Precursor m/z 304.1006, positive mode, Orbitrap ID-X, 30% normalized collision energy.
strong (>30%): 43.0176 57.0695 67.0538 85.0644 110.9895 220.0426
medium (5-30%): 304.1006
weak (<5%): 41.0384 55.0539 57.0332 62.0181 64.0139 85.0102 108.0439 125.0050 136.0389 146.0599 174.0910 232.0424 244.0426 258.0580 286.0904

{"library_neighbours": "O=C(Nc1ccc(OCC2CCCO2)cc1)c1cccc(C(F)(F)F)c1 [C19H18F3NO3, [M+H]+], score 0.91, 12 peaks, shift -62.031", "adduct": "[M+H]+", "formula": "C16H17NO3S", "diagnostic_ions": "57.0695 = butyl cation", "rdbe": "9", "smiles": "O=C(Nc1ccc(OCC2CCCO2)cc1)c1cccs1"}
